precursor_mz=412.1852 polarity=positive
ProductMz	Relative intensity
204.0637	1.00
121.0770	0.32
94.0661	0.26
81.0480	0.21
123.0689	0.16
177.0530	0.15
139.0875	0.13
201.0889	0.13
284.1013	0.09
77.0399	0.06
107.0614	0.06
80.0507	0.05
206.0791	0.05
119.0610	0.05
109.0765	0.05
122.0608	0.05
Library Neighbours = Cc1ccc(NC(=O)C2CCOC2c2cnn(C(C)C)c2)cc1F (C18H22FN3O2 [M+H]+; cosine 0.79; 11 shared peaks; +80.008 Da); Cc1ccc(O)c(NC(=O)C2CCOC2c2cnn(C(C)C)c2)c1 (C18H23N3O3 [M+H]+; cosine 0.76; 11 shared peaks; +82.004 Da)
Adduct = [M+H]+
Formula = C20H24F3N3O3
Name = (2S,3S)-N-[3-methyl-4-(2,2,2-trifluoroethoxy)phenyl]-2-[1-(propan-2-yl)-1H-pyrazol-4-yl]oxolane-3-carboxamide
Smiles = Cc1cc(NC(=O)C2CCOC2c2cnn(C(C)C)c2)ccc1OCC(F)(F)F
Instrument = Bruker timsTOF Pro 2
Collision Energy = 60 eV
Ccs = 209.1
